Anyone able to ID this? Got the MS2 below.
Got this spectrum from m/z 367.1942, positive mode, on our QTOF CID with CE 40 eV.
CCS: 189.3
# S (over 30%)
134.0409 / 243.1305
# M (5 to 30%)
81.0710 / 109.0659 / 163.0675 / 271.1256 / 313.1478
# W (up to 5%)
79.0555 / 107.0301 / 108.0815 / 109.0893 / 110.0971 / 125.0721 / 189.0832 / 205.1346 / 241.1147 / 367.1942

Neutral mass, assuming [M+H]+: 367.1942 - 1.0073 = 366.1869 Da.
Searched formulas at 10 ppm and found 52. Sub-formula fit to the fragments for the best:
C18H24F2N4O2 +0.5 ppm, 86%
C19H28FN2O2P -0.9 ppm, 88%
C21H23FN4O +3.6 ppm, 93%
Fragment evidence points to C21H23FN4O; deviation +3.6 ppm, 12 rings plus double bonds.
Proposed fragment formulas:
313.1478 C17H18FN4O+, loss of C4H6
271.1256 C16H16FN2O+, loss of C5H8N2
243.1305 C15H16FN2+, loss of C6H8N2O
163.0675 C9H8FN2+, loss of C12H16N2O
134.0409 C8H5FN+, loss of C13H19N3O
81.0710 C6H9+, loss of C15H15FN4O
Substructure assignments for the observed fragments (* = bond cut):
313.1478 *c1noc(C23CCCC2CN(Cc2cc(C#N)ccc2F)C3)n1
243.1305 *C12CCCC1CN(Cc1cc(C#N)ccc1F)C2
134.0409 *Cc1cc(C#N)ccc1F
This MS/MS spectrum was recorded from N#Cc1ccc(F)c(CN2CC3CCCC3(c3nc(CC4CC4)no3)C2)c1, which has the formula C21H23FN4O.
